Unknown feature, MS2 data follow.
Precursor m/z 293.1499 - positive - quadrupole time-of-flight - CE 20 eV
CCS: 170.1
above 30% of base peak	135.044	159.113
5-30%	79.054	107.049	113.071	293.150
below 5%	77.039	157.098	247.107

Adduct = [M+H]+
Neutral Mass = 292.1423
Precursor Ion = C15H21N2O4+
Fragments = 159.113 C7H15N2O2+, 135.044 C8H7O2+, 113.071 C5H9N2O+, 107.049 C7H7O+, 79.054 C6H7+
Formula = C15H20N2O4
Rdbe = 7
Groups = amide, carbamate, piperazine, furan
Smiles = CCOC(=O)N1CCN(C(=O)C2CC2c2ccco2)CC1
